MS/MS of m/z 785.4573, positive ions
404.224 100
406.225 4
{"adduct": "[2M+Na]+", "neutral_mass": "381.2338", "formula": "C21H35NO3S", "fragments": "404.224 C21H35NNaO3S+", "instrument": "Bruker timsTOF Pro 2", "collision_energy": "60 eV", "ccs": "283.7"}
